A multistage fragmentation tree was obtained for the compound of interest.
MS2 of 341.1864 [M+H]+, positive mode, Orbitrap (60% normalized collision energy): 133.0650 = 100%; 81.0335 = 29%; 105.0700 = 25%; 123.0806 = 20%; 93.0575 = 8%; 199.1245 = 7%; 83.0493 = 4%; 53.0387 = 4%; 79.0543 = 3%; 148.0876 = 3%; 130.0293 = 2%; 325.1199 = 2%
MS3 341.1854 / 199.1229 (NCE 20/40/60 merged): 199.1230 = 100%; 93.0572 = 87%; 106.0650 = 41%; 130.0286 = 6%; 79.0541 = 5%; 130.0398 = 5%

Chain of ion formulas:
C20H25N2O3+, minus C7H10O3 gives C13H15N2+
1. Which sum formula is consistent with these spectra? C20H24N2O3
2. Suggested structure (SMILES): Cc1cc(C)cc(C(=O)N2CCCC(C(=O)NCc3ccco3)C2)c1
3. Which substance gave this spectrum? 1-(3,5-DIMETHYLBENZOYL)-N-[(FURAN-2-YL)METHYL]PIPERIDINE-3-CARBOXAMIDE
